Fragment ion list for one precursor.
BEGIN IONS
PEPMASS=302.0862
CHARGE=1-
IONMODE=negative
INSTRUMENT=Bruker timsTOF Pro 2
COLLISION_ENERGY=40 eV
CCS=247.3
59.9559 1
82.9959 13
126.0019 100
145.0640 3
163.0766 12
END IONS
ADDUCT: [M-H]-
FORMULA: C16H17NO3S
SMILES: c1cc(C)ccc1CC(CNC(=O)c1ccsc1)C(=O)O
NAME: 2-[(4-methylphenyl)methyl]-3-[(thiophen-3-yl)formamido]propanoic acid
